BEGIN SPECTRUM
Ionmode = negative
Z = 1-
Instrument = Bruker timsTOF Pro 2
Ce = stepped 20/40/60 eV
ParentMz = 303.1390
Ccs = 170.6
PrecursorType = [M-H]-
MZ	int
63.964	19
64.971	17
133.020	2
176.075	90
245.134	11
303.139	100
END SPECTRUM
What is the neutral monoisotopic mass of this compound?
304.1457
Give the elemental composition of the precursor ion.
C13H23N2O4S-
Peak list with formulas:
245.134 C11H21N2O2S-; 176.075 C7H14NO2S-; 64.971 HO2S-; 63.964 O2S-
Propose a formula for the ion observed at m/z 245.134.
C11H21N2O2S-
Going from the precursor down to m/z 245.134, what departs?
C2H2O2
What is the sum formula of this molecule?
C13H24N2O4S
Double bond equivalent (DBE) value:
3
Which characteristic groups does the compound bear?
carboxylic acid; sulfonamide
Proposed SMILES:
CN(C1CCCCC1)S(=O)(=O)N(CC(=O)O)CC1CC1
